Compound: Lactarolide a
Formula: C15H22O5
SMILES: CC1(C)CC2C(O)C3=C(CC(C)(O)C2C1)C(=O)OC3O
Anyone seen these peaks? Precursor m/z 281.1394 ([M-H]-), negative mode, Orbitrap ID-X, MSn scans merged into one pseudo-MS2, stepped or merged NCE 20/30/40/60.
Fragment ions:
|mass/charge|int|annotation|
|:-:|:-:|:-:|
|51.024|49|C4H3-|
|67.019|73|C4H3O-|
|69.034|595|C4H5O-|
|113.024|273|C5H5O3-|
|147.045|84|C9H7O2-|
|191.144|175|C13H19O-|
|201.128|411|C14H17O-|
|204.115|34|C13H16O2-|
|219.138|1000|C14H19O2-|
|237.149|38|C14H21O3-|
|263.128|151|C15H19O4-|
|281.138|92|C15H21O5-|
